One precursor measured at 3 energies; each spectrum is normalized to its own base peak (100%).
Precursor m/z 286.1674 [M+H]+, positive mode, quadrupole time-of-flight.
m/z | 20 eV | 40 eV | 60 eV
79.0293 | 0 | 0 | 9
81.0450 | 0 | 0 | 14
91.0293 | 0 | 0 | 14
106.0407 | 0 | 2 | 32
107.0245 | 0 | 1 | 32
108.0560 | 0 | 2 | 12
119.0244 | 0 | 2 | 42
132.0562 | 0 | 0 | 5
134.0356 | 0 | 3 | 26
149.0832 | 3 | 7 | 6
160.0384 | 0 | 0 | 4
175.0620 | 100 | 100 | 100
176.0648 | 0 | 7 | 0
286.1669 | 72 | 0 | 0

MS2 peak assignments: 175.0620 C8H7N4O+; 91.0293 C5H3N2+; 81.0450 C4H5N2+
What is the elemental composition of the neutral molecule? C15H19N5O
Inferred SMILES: Cc1nc2ccc(NC(=O)NCC3(C4CC4)CC3)cn2n1
